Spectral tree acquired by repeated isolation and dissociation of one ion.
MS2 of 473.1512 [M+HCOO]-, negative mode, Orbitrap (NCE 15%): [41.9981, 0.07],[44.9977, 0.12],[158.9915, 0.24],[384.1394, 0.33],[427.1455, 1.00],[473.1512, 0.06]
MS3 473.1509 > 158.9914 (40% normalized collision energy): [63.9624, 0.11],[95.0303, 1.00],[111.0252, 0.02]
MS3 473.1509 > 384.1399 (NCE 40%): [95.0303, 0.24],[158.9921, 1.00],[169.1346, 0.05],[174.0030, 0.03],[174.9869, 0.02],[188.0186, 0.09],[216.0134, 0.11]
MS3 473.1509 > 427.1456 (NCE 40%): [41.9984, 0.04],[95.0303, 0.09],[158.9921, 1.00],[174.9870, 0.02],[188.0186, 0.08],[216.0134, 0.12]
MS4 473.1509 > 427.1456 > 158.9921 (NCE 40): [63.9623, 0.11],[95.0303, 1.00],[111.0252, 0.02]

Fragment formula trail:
C19H26FN4O7S- -(C2H3NO3)-> C17H23FN3O4S-
C19H26FN4O7S- -(CH2O2)-> C18H24FN4O5S- -(C12H20N4O3)-> C6H4FO2S-
1. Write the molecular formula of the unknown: C18H25FN4O5S
2. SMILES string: C1CC(CNC(=O)C2CC(O)CN2S(=O)(=O)c2ccc(F)cc2)CN(C(N)=O)C1
